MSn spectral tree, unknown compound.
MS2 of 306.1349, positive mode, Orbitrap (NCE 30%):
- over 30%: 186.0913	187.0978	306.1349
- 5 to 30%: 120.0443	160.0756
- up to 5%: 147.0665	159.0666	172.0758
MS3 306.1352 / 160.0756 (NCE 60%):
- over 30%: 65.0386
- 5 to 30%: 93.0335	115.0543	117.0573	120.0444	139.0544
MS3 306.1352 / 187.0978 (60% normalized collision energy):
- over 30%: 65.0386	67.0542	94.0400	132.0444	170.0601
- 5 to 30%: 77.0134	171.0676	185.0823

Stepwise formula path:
C17H16N5O+, minus C7H6N4 gives C10H10NO+
C17H16N5O+, minus C7H5NO gives C10H11N4+
- Fragmented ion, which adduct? [M+H]+
- Which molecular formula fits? C17H15N5O
- In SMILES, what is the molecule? c1cccc2oc(C3CCCN(c4nccnc4C#N)C3)nc12
